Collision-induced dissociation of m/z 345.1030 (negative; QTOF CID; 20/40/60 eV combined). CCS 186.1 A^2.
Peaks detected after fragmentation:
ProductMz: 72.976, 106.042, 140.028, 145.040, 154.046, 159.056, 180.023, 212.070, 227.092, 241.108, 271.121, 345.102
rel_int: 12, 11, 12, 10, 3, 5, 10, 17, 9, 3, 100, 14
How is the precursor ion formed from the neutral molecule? [M-H]-. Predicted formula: C16H18N4O3S. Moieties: amide; aniline nitrogen; thioether; benzene ring; pyrimidine. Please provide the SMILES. Cc1cc(N)nc(SCC(=O)Nc2ccc3c(c2)OCCCO3)n1.
